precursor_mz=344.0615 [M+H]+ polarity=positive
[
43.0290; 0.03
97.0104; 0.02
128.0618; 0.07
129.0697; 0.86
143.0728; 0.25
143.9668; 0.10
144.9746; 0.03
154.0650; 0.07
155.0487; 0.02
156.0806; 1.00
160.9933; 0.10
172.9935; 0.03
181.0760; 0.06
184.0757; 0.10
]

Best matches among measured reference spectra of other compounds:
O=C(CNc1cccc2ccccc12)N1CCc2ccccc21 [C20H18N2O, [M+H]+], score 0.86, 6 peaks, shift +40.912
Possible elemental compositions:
C15H7F6N3 (-0.6 ppm), C17H14ClN3OS (-1.1 ppm), C12H14ClF4N3S (+2.7 ppm), C13H15FN3O3PS (-3.9 ppm); 48 CHNOPSFCl formulas within 5 ppm
Based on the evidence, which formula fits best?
C17H14ClN3OS
Q: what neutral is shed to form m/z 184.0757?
C5H5ClN2S
Any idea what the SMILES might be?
O=C(CNc1cccc2ccccc12)NN=Cc1ccc(Cl)s1
Which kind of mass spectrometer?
Orbitrap ID-X
Collision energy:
NCE 60%
